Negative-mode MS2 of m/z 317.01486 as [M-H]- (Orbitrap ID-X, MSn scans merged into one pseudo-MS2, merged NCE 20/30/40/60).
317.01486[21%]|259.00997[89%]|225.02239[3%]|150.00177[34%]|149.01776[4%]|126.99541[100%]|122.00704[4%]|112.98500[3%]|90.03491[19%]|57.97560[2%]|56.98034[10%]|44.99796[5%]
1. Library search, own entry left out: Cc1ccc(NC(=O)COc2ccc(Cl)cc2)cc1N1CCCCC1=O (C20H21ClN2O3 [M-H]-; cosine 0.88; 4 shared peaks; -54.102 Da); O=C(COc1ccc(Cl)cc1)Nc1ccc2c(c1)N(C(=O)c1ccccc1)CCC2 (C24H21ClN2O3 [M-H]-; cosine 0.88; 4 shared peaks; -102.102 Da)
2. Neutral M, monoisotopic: 318.0230
3. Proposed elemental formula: C15H11ClN2O2S
4. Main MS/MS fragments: 149.01776 C7H5N2S-, 126.99541 C6H4ClO-
5. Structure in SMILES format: c1(NC(=O)COc2ccc(Cl)cc2)ccc2ncsc2c1
